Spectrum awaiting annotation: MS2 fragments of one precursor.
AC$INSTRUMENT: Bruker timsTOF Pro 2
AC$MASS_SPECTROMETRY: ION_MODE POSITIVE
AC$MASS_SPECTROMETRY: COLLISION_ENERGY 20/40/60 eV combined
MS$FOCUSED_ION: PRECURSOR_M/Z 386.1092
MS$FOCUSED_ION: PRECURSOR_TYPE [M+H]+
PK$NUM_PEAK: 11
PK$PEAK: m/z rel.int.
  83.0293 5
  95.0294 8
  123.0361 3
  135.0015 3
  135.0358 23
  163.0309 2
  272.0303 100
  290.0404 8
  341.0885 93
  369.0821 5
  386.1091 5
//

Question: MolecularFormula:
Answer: C18H16FN5O2S
Question: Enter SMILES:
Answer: NC(=O)C1CCCN1C(=O)c1nc(-c2cccs2)n(-c2ccc(F)cc2)n1
